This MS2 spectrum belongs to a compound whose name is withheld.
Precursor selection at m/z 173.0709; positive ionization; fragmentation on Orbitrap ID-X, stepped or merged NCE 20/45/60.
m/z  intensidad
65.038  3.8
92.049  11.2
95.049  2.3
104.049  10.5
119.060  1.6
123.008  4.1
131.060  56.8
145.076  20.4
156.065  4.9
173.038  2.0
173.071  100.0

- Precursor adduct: [M+H-H2O]+
- Formula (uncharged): C10H10N2O2
- In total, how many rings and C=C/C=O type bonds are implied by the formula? 7
- functional_groups: carboxylic acid; benzene ring; imidazole
- Can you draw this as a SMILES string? O=C(O)CCc1nc2ccccc2[nH]1
- Name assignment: Procodazole
